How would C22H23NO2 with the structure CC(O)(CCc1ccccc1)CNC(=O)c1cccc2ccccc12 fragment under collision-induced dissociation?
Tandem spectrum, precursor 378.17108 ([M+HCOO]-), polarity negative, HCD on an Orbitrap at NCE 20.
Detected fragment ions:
44.99762 : 68
310.10190 : 19
332.16571 : 100 <C22H22NO2->
